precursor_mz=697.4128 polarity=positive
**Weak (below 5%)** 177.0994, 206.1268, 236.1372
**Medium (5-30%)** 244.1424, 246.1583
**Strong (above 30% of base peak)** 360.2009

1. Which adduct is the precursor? [2M+Na]+
2. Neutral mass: 337.2114
3. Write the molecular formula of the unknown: C16H27N5O3
4. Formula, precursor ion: C32H54N10NaO6+
5. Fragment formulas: 360.2009 C16H27N5NaO3+, 246.1583 C12H21N3NaO+, 244.1424 C12H19N3NaO+
6. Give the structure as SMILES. C(CN1CC(O)C(Oc2cnn(C)c2)C1)C(=O)N1CCN(C)CC1
7. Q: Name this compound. 3-[(3R,4R)-3-hydroxy-4-[(1-methyl-1H-pyrazol-4-yl)oxy]pyrrolidin-1-yl]-1-(4-methylpiperazin-1-yl)propan-1-one
8. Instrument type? Bruker timsTOF Pro 2
9. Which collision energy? 60 eV
10. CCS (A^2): 259.5
